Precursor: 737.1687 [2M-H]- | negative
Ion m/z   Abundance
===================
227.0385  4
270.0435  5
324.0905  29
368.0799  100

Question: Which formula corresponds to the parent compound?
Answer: C19H16ClN3O3
Question: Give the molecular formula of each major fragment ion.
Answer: 368.0799 C19H15ClN3O3-, 324.0905 C18H15ClN3O-, 270.0435 C14H9ClN3O-
Question: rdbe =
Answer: 13
Question: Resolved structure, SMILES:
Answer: O=C(O)C1CCN(C(=O)c2ccc3ncn(-c4ccc(Cl)cc4)c3c2)C1
Question: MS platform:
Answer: Bruker timsTOF Pro 2
Question: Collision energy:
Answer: stepped 20/40/60 eV
Question: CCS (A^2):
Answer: 248.6
